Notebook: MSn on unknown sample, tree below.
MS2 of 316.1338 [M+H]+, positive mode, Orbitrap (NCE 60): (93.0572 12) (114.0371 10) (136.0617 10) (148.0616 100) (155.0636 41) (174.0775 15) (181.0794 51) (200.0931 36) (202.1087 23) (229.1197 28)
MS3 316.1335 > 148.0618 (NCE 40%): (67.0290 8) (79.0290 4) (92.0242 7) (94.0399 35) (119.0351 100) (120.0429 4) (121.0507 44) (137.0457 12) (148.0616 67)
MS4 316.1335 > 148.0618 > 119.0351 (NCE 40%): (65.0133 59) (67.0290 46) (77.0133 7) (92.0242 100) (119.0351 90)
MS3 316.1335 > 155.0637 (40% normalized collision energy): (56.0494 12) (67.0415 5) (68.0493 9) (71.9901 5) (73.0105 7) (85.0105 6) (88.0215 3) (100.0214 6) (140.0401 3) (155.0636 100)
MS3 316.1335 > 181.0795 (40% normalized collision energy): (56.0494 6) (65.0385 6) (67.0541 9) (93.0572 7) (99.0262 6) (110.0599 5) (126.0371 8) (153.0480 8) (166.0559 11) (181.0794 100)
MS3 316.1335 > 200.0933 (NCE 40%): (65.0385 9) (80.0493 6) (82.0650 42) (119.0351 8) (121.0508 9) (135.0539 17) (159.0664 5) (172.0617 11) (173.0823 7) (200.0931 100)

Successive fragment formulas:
C14H18N7S+ -(C8H12N2S)-> C6H6N5+ -(CH3N)-> C5H3N4+
C14H18N7S+ -(C7H7N5)-> C7H11N2S+
C14H18N7S+ -(C5H5N5)-> C9H13N2S+
C14H18N7S+ -(C4H8N2S)-> C10H10N5+
formula	C14H17N7S
smiles	CCc1nnc(C2CCN(c3ncnc4nc[nH]c34)CC2)s1
